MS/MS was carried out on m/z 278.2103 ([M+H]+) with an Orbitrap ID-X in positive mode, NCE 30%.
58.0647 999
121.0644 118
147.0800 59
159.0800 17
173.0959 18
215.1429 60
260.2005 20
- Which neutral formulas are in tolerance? C12H28ClN5 (-1.1 ppm), C17H27NO2 (-4.2 ppm), C15H26F3N (+4.7 ppm); 4 CHNOPSFCl formulas within 5 ppm
- Identify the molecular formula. C17H27NO2
- Which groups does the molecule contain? alcohol, methoxy, tertiary amine, benzene ring
- Resolved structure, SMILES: COc1ccc(C(CN(C)C)C2(O)CCCCC2)cc1
- Can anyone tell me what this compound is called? venlafaxine
